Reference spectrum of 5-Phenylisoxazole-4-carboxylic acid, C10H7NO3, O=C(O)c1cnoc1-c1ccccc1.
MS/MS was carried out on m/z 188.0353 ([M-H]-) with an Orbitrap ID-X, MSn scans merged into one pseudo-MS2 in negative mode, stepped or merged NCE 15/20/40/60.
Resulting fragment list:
41.0031 48 | 50.0034 48 "C3N-" | 65.9983 596 "C3NO-" | 102.0348 250 | 144.0451 1000 "C9H6NO-"
